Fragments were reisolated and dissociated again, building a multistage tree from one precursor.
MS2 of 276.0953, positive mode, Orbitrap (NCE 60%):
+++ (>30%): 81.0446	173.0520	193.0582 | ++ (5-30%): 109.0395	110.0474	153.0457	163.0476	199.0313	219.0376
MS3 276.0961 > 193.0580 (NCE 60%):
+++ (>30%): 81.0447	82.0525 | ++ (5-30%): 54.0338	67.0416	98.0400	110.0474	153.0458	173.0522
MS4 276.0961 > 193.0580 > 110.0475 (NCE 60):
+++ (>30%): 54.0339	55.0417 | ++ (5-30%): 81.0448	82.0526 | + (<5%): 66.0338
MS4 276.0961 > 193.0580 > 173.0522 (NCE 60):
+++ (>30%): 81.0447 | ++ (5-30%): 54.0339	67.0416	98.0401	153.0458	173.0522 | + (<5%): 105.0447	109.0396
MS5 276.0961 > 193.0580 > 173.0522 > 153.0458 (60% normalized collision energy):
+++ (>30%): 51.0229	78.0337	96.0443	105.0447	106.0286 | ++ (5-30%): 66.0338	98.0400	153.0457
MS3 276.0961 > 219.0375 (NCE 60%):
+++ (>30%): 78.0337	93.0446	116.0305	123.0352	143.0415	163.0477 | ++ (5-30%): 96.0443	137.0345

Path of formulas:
C11H13F3N3O2+ -(C4H5NO)-> C7H8F3N2O+ -(C2H2F3)-> C5H6N2O+
C11H13F3N3O2+ -(C4H5NO)-> C7H8F3N2O+ -(FH)-> C7H7F2N2O+ -(FH)-> C7H6FN2O+
C11H13F3N3O2+ -(C3H7N)-> C8H6F3N2O2+
Question: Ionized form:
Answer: [M+H]+
Question: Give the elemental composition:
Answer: C11H12F3N3O2
Question: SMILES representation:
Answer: C(=O)(Nc1cccn(CC(F)(F)F)c1=O)NC1CC1
